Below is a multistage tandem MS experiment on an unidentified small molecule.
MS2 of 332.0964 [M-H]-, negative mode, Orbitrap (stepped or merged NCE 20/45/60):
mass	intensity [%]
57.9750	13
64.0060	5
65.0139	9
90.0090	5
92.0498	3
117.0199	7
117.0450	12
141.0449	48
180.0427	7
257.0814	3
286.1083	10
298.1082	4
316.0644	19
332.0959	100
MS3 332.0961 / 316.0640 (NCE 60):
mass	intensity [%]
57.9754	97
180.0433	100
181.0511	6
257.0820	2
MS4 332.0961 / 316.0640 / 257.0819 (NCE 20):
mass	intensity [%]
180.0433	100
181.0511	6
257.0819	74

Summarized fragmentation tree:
C18H14N5S-, minus CH4 gives C17H10N5S-, minus CHNS gives C16H9N4-
Q: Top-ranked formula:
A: C18H15N5S
Q: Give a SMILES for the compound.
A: CSc1nc(Nc2ccccc2)c2cnn(-c3ccccc3)c2n1
